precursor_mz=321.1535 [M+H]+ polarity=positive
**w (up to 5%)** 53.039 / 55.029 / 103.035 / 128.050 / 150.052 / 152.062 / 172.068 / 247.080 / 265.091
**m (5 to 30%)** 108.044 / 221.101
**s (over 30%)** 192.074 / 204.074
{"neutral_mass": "320.1460", "candidate_formulas": "C13H19F3N4O2 (+0.7 ppm), C10H20F4N4O3 (-2.9 ppm), C8H20ClF3N8 (+3.3 ppm), C11H24F3N2O3P (-4.5 ppm); 17 CHNOPSFCl formulas within 5 ppm", "formula": "C13H19F3N4O2", "precursor_ion": "C13H20F3N4O2+", "fragments": "265.091 C9H12F3N4O2+; 247.080 C9H10F3N4O+; 221.101 C8H12F3N4+; 204.074 C8H9F3N3+; 192.074 C7H9F3N3+", "smiles": "CC(C)(C)OC(=O)NCc1nnc2n1CC(C(F)(F)F)CC2", "instrument": "Orbitrap ID-X", "collision_energy": "60% (normalized)"}
